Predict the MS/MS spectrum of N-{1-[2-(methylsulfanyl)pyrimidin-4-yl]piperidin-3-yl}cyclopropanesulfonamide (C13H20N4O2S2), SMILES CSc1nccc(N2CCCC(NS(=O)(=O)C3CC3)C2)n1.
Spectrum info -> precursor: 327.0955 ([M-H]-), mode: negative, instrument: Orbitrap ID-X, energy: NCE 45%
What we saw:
63.9619 6 O2S-
64.9697 5 HO2S-
79.9806 9 H2NO2S-
105.0009 31 C3H5O2S-
120.0117 100 C3H6NO2S-
125.0170 2 C5H5N2S-
140.0280 14 C5H6N3S-
154.0437 6 C6H8N3S-
166.0435 5 C7H8N3S-
223.1013 19 C10H15N4S-
327.0944 27 C13H19N4O2S2-
